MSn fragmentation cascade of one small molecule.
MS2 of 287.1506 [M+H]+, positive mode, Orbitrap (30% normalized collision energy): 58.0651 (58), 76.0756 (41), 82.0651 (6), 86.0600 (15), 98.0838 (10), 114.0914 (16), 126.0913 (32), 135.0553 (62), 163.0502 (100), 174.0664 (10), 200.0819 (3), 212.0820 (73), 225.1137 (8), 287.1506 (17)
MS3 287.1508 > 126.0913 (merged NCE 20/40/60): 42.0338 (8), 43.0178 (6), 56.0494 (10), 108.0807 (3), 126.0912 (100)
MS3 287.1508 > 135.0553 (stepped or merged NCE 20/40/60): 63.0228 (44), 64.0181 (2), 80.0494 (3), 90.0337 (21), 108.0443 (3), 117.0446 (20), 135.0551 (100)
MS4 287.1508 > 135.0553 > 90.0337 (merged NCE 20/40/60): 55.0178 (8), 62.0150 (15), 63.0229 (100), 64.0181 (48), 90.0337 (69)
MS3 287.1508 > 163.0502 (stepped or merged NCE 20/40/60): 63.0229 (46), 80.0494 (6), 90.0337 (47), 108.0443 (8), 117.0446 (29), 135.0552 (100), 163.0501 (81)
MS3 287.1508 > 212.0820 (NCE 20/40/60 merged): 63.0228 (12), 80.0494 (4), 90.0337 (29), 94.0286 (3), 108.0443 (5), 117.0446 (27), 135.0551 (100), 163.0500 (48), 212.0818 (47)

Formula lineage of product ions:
C15H19N4O2+ -(C8H7N3O)-> C7H12NO+
C15H19N4O2+ -(C8H12N2O)-> C7H7N2O+ -(CH3NO)-> C6H4N+
C15H19N4O2+ -(C3H9NO)-> C12H10N3O+
- What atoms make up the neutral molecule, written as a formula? C15H18N4O2
- Output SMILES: Cc1nc(C(=O)N2CC3OCCN(C)C3C2)ccc1C#N
